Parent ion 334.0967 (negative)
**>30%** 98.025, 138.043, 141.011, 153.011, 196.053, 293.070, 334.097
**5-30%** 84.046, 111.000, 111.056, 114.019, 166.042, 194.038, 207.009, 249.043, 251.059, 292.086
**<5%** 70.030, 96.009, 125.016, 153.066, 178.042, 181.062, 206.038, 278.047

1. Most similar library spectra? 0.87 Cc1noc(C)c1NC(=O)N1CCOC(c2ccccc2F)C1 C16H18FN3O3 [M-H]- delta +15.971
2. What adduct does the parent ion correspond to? [M-H]-
3. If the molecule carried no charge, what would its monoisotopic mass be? 335.1037
4. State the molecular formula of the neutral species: C16H18ClN3O3
5. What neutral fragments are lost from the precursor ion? C2H3N (acetonitrile) to 293.070
6. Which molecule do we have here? 2-(2-chlorophenyl)-N-(3,5-dimethyl-1,2-oxazol-4-yl)morpholine-4-carboxamide
7. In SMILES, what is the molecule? Cc1noc(C)c1NC(=O)N1CCOC(c2ccccc2Cl)C1
8. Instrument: Bruker timsTOF Pro 2
9. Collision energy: 20 eV
10. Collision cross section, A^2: 180.8
